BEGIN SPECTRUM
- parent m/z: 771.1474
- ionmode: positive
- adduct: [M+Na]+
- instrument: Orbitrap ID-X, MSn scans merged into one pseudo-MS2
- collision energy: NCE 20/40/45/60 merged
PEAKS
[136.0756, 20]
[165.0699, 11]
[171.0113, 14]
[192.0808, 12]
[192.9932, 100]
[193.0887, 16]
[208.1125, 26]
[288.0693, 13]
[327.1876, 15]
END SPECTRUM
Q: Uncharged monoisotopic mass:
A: 748.1583
Q: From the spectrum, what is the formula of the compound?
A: C37H36N2O9S3
Q: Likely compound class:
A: Benzene and substituted derivatives / Phenylmethylamines
Q: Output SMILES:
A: CCN(Cc1cccc(S(=O)(=O)[O-])c1)c1ccc(C(=C2C=CC(=[N+](CC)Cc3cccc(S(=O)(=O)O)c3)C=C2)c2ccccc2S(=O)(=O)O)cc1
Q: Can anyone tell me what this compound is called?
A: Brillant blue
